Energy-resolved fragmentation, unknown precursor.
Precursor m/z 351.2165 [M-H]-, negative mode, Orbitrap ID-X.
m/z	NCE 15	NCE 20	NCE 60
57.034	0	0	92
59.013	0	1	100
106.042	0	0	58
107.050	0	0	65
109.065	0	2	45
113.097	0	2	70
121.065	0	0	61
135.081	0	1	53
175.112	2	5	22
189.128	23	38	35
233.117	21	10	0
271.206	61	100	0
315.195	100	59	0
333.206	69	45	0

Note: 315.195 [C20H27O3-] is the top peak at low CE, replaced by 59.013 [C2H3O2-] once the energy is high.
{"formula": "C20H32O5", "class": "Fatty Acyls / Eicosanoids", "name": "Prostaglandin E2", "smiles": "CCCCCC(O)C=CC1C(O)CC(=O)C1CC=CCCCC(=O)O", "reported_from": "Larix sibirica, Populus candicans, among others"}
